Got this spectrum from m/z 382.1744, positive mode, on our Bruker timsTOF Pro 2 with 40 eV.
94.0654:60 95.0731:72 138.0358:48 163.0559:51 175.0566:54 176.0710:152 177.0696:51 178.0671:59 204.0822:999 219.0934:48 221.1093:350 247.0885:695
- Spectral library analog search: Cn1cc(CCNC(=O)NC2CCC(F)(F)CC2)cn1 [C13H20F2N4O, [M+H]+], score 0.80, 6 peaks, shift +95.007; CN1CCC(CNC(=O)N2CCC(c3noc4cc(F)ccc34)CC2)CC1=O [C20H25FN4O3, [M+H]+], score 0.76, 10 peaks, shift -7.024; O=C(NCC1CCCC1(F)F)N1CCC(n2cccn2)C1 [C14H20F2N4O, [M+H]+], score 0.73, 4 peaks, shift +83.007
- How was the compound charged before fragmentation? [M+H]+
- Theoretical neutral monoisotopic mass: 381.1664
- Which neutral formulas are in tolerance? C19H22F3N3O2 (+1.9 ppm), C11H26F3N5O4S (+3.6 ppm), C11H27ClF3N7S (-4.7 ppm), C13H25ClFN7O3 (-5.3 ppm), C9H26F3N9S2 (-8.8 ppm); 82 CHNOPSFCl formulas within 10 ppm
- Neutral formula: C19H22F3N3O2
- Suggested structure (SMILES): C1CN(C(=O)NCC2CCCC2(F)F)CCC1c1noc2cc(F)ccc12
